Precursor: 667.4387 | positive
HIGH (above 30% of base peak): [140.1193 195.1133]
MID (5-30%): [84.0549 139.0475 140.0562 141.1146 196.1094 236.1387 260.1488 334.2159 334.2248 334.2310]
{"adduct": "[2M+H]+", "formula": "C17H27N5O2", "fragments": "334.2248 C17H28N5O2+; 260.1488 C13H18N5O+; 196.1094 C9H14N3O2+; 195.1133 C10H15N2O2+; 140.1193 C7H14N3+", "smiles": "C(C)(C)(C)c1cc(NC(=O)CCCc2nc(C(C)(C)C)no2)[nH]n1", "name": "4-(3-tert-butyl-1,2,4-oxadiazol-5-yl)-N-(3-tert-butyl-1H-pyrazol-5-yl)butanamide", "instrument": "Bruker timsTOF Pro 2", "collision_energy": "60 eV", "ccs": "262.1"}
